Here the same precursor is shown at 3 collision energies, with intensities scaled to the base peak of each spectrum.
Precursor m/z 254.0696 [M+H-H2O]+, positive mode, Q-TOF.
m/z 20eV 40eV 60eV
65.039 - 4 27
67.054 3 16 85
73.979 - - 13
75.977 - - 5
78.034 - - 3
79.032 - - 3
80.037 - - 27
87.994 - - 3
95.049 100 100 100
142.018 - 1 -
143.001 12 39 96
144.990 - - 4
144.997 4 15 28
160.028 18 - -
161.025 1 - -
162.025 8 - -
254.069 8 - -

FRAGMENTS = 160.028 C5H7ClN3O+, 143.001 C5H4ClN2O+, 95.049 C6H7O+, 80.037 C4H4N2+, 67.054 C5H7+, 65.039 C5H5+
FORMULA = C11H14ClN3O3
SMILES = Cn1cc(Cl)c(C(=O)NC2CCCC2C(=O)O)n1
